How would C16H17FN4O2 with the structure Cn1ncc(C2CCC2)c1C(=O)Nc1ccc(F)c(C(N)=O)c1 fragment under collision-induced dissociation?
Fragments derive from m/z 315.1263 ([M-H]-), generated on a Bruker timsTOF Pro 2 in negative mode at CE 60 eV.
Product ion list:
S [> 30 %]: 80.052
M [5–30 %]: 136.020 [C7H3FNO-] / 108.082 / 65.028 [C4H3N-] / 64.020 [C4H2N-]
W [≤ 5 %]: 116.014 [C7H2NO-] / 103.029 [C6H3N2-]
Collision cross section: 176.9
